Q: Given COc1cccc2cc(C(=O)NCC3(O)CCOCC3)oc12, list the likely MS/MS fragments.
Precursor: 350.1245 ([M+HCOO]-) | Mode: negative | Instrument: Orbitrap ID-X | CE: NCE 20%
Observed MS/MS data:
44.9977[118],156.0661[74] "C7H10NO3-",304.1191[999] "C16H18NO5-"
